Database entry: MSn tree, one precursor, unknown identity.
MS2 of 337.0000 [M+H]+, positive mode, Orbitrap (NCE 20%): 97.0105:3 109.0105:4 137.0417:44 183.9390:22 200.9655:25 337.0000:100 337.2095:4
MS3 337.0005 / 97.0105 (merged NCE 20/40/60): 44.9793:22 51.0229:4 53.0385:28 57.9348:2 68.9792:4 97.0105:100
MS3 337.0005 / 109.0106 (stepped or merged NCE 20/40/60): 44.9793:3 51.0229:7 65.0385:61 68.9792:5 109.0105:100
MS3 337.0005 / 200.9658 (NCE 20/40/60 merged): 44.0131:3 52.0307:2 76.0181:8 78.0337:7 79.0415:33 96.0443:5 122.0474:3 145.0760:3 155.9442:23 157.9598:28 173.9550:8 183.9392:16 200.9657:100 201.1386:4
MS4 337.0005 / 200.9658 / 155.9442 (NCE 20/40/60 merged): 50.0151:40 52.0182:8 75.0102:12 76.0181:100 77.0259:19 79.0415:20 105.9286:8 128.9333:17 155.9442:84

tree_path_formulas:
C14H14BrN2OS+, minus C9H9BrN2O gives C5H5S+
C14H14BrN2OS+, minus C8H9BrN2O gives C6H5S+
C14H14BrN2OS+, minus C8H8S gives C6H6BrN2O+, minus CH3NO gives C5H3BrN+
{"formula": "C14H13BrN2OS", "smiles": "O=C(NCC1(c2ccsc2)CC1)c1cncc(Br)c1"}
